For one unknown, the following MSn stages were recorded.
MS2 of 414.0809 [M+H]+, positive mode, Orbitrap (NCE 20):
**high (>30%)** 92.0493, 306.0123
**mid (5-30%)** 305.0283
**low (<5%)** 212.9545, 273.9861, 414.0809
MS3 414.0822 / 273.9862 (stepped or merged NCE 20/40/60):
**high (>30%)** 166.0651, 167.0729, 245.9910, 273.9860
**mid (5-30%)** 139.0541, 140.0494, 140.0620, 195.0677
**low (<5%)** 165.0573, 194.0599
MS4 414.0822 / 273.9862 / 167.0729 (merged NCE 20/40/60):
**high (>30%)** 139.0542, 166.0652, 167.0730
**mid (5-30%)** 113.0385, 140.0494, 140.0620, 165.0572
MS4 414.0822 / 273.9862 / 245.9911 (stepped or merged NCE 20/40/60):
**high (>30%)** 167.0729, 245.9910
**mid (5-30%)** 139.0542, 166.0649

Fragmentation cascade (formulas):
C20H21BrN3O2+, minus C7H12N2O gives C13H9BrNO+, minus CBrO gives C12H9N+
C20H21BrN3O2+, minus C7H12N2O gives C13H9BrNO+, minus CO gives C12H9BrN+
{"formula": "C20H20BrN3O2", "smiles": "COc1cc(CNCc2ccccn2)cc(Br)c1OCc1cccnc1"}
